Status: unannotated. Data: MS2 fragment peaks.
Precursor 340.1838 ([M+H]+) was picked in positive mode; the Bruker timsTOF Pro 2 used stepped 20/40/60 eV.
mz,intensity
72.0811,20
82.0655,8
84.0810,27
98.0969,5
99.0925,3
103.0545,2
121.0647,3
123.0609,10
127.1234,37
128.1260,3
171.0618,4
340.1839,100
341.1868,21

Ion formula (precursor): C17H24F2N3O2+
Composition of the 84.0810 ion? C5H10N+
The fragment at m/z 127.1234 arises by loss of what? C10H9F2NO2
Molecular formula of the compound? C17H23F2N3O2
Present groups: tertiary amine, urea, benzene ring, piperidine
Q: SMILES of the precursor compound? Cc1ccc(OC(F)F)c(CNC(=O)N2CCN3CCC2CC3)c1
Chemical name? N-{[2-(difluoromethoxy)-5-methylphenyl]methyl}-1,4-diazabicyclo[3.2.2]nonane-4-carboxamide
